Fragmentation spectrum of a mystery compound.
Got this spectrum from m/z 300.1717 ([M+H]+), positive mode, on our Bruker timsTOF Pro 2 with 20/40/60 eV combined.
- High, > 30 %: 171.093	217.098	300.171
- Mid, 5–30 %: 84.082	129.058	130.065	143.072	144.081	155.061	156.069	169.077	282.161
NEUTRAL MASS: 299.1634
FORMULA: C17H21N3O2
GROUPS: amide, alcohol, aniline nitrogen, benzene ring, pyridine, pyrrolidine
SMILES: C1CCN(C(=O)c2cc(N(C)C)c3ccccc3n2)C1CO
